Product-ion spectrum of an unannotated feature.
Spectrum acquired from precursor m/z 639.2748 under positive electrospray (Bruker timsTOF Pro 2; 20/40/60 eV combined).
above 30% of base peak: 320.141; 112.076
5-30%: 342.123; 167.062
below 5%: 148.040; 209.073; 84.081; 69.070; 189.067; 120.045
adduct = [2M+H]+
precursor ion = C32H37F2N6O6+
formula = C16H18FN3O3
smiles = o1nc(COc2ccccc2F)nc1CC1CCCCC(=O)N1
